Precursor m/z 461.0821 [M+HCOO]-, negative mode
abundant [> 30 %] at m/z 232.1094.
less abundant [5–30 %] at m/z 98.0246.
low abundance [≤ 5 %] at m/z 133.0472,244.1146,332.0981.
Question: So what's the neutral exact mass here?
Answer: 416.0848
Question: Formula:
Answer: C19H21BrN4O2
Question: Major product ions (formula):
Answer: 232.1094 C12H14N3O2-, 98.0246 C4H4NO2-
Question: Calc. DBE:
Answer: 11
Question: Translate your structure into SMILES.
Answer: c1(Br)ccccc1N1CC(C(=O)NC2CCCc3c2cnn3C)CC1=O
Question: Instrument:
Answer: Bruker timsTOF Pro 2
Question: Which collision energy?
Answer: 20/40/60 eV combined
Question: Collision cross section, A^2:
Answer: 203.3
